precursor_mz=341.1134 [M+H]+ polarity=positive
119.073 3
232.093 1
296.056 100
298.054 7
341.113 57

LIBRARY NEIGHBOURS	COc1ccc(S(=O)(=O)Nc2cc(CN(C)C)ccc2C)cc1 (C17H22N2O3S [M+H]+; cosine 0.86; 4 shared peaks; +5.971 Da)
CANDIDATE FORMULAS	C16H18F2N2O2S (+1.2 ppm), C10H21ClN6O3S (-6.8 ppm), C13H22F2N2O2S2 (-8.7 ppm); 89 CHNOPSFCl formulas within 10 ppm
FORMULA	C16H18F2N2O2S
FRAGMENTS	296.056 C14H12F2NO2S+, 119.073 C8H9N+
NEUTRAL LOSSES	C2H7N (dimethylamine or ethylamine) to 296.056
SMILES	Cc1ccc(CN(C)C)cc1NS(=O)(=O)c1cccc(F)c1F
INSTRUMENT	Bruker timsTOF Pro 2
COLLISION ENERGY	20 eV
CCS	170.9
